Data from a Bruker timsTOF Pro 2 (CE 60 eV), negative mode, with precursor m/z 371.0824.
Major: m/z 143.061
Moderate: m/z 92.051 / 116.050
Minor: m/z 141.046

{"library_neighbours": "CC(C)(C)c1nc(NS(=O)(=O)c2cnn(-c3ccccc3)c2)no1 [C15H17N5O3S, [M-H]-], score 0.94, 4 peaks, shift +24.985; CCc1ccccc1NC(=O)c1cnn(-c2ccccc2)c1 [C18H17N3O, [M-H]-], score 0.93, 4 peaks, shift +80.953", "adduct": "[M-H]-", "neutral_mass": "372.0892", "formula": "C17H16N4O4S", "fragments": "92.051 C6H6N-", "smiles": "NC(=O)COc1ccc(NS(=O)(=O)c2cnn(-c3ccccc3)c2)cc1"}
